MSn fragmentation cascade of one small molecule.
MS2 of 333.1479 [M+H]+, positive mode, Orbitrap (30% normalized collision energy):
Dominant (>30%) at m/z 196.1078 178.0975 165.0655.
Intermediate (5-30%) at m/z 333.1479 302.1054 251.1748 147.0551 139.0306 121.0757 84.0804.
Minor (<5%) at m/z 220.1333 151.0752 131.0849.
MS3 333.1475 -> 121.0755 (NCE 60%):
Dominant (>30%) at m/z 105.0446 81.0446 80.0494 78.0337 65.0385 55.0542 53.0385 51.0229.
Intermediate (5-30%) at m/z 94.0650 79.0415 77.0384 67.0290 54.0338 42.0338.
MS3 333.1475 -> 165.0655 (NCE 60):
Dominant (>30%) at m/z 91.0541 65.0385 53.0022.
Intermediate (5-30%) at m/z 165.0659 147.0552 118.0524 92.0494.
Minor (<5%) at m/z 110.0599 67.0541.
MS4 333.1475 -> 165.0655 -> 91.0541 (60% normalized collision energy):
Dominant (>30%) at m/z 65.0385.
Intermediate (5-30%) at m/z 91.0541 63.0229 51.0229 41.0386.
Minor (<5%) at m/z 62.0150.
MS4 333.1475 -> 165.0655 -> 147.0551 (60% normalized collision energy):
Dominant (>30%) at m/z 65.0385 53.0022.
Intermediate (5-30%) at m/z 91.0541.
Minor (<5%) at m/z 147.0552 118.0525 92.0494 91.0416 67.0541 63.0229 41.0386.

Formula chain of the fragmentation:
C17H22ClN4O+ -(C10H13ClN2O)-> C7H9N2+
{"formula": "C17H21ClN4O", "smiles": "CN1CCCC1c1cc(C(=O)NCCc2ccc(Cl)cc2)n[nH]1"}
